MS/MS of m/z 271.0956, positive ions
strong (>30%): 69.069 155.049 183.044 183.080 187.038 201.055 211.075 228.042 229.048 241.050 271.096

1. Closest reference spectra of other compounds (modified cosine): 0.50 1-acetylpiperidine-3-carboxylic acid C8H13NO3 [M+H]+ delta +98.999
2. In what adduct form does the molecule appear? [M+H]+
3. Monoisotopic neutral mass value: 270.0892
4. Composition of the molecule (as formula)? C16H14O4
5. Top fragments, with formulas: 241.050 C14H9O4+, 211.075 C14H11O2+, 201.055 C12H9O3+, 187.038 C11H7O3+, 183.044 C12H7O2+, 155.049 C11H7O+, 69.069 C5H9+
6. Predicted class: Coumarins and derivatives
7. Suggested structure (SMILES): c12ccc(=O)oc1c(O)c1occc1c2CC=C(C)C
8. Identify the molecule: Alloimperatorin
9. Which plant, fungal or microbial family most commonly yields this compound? Apiaceae
10. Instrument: Orbitrap ID-X
11. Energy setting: NCE 45
